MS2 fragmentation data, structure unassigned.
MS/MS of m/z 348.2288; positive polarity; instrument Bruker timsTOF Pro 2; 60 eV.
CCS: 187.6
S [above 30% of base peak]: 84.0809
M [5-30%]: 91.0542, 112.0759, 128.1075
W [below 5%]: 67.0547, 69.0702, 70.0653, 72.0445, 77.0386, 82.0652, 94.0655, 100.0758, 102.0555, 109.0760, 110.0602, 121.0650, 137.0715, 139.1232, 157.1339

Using [M+H]+, the arithmetic 348.2288 - 1.0073 gives 347.2215 Da for M.
20 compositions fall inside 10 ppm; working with C19H29N3O3 (+1.8 ppm; RDBE 7).
Observed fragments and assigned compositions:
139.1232 C8H15N2+, loss of C11H15NO3
128.1075 C7H14NO+, loss of C12H16N2O2
112.0759 C6H10NO+, loss of C13H20N2O2
91.0542 C7H7+, loss of C12H23N3O3
84.0809 C5H10N+, loss of C14H20N2O3; tetrahydropyridinium (piperidine type)
Likely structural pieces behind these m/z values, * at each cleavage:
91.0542 *c1cccc(C)c1
84.0809 *C1CCCN(*)C1
On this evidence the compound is N3-ethyl-N1-[1-(3-methylphenoxy)propan-2-yl]piperidine-1,3-dicarboxamide (C19H29N3O3), SMILES CCNC(=O)C1CCCN(C(=O)NC(C)COc2cccc(C)c2)C1.
